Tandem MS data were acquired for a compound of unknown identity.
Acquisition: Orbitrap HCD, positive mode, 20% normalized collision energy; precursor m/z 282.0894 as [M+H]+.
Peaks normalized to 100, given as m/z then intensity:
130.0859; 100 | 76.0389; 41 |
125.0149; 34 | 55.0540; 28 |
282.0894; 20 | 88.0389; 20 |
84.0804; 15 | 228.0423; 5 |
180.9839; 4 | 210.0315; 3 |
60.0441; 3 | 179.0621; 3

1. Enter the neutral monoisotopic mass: 281.0819
2. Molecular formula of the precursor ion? C14H17ClNO3+
3. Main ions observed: 228.0423 C10H11ClNO3+; 130.0859 C6H12NO2+; 125.0149 C7H6Cl+; 88.0389 C3H6NO2+; 84.0804 C5H10N+; 76.0389 C2H6NO2+; 55.0540 C4H7+
4. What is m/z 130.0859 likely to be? C6H12NO2+
5. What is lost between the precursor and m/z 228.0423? C4H6
6. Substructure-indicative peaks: 125.0149 = chlorobenzyl
7. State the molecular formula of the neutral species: C14H16ClNO3
8. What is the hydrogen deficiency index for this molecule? 7
9. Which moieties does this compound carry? carboxylic acid, amide, benzene ring, aryl chloride
10. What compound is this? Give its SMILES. C(C1CC1)N(CC(=O)O)C(=O)Cc1ccc(Cl)cc1
